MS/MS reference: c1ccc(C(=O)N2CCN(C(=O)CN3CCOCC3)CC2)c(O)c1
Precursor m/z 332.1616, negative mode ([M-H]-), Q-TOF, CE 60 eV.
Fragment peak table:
(93.0352, 100); (162.0570, 7); (82.0283, 6); (107.0513, 5); (205.0982, 4); (118.0299, 4); (92.0265, 3); (121.0307, 3)
Collision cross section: 185.0
